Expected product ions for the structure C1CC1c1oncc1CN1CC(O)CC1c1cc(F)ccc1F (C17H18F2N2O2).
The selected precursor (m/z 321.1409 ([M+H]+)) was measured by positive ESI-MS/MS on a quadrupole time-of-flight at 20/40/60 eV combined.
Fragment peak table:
321.142 12 C17H19F2N2O2+
200.089 37 C10H12F2NO+
198.073 3 C10H10F2NO+
182.078 18 C10H10F2N+
165.051 6 C10H7F2+
164.044 3 C10H6F2+
145.045 4
127.036 2 C7H5F2+
122.060 100 C7H8NO+
80.013 21 C4H2NO+
77.039 3 C6H5+
69.034 16 C4H5O+
Collision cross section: 169.8
